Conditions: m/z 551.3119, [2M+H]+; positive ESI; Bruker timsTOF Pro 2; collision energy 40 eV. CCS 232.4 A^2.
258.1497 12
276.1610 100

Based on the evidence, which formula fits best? C16H21NO3
Top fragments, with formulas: 276.1610 C16H22NO3+; 258.1497 C16H20NO2+
What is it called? 4-{3-azabicyclo[3.3.1]nonane-3-carbonyl}-2-(hydroxymethyl)phenol
Connectivity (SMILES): O=C(c1ccc(O)c(CO)c1)N1CC2CCCC(C2)C1
